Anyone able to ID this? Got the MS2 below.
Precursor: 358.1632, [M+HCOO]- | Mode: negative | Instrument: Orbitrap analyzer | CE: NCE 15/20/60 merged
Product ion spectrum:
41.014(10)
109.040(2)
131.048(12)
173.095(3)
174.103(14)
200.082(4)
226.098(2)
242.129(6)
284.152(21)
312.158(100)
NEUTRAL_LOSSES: CH2O2 (formic acid from the adduct) to 312.158
From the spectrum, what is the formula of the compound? C15H19N7O
Structure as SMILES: CC(C)c1nc2ccc(NC(=O)CCCn3cnnn3)cc2[nH]1
